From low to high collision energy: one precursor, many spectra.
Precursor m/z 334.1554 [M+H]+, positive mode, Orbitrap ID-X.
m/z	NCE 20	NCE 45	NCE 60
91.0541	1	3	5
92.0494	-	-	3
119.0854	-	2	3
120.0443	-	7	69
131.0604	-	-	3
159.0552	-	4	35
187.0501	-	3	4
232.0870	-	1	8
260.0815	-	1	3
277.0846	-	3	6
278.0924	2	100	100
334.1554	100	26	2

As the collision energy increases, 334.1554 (C20H20N3O2+) gives way to 278.0924 (C16H12N3O2+) as the dominant ion.
Which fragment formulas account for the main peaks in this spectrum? 278.0924 C16H12N3O2+. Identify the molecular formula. C20H19N3O2. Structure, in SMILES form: Oc1c(-c2nc3ccccc3[nH]2)c(=O)n(CCCC)c2ccccc12.
